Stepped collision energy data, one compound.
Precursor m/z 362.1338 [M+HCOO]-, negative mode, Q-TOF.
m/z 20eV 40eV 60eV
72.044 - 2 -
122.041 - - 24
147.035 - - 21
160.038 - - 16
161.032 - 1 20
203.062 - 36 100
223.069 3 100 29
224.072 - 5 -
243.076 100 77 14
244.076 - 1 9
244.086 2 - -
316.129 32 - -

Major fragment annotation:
316.129 C14H17F3N3O2-, 243.076 C11H10F3N2O-, 223.069 C11H9F2N2O-, 161.032 C6H4F3N2-, 160.038 C7H5F3N-, 147.035 C8H4FN2-
Based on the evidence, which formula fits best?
C14H18F3N3O2
Suggested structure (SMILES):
CNC(=O)CC1(O)CCCN(c2ccc(C(F)(F)F)cn2)C1
Identify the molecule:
2-{3-hydroxy-1-[5-(trifluoromethyl)pyridin-2-yl]piperidin-3-yl}-N-methylacetamide
